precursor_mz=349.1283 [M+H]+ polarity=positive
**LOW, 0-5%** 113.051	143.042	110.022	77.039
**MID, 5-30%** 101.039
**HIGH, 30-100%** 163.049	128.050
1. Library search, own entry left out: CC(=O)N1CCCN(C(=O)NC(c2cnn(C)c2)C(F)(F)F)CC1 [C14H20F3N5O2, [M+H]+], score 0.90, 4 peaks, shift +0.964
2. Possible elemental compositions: C17H15F3N4O (+3.5 ppm), C20H14F2N4 (+6.8 ppm), C10H23Cl2FN6O2 (-9.6 ppm); 88 CHNOPSFCl formulas within 10 ppm
3. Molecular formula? C17H15F3N4O
4. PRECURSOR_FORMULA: C17H16F3N4O+
5. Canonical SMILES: CN(Cc1nccn1CC(F)(F)F)C(=O)c1ccc2ccccc2n1
6. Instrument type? Bruker timsTOF Pro 2
7. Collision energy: 60 eV
8. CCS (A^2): 173.1
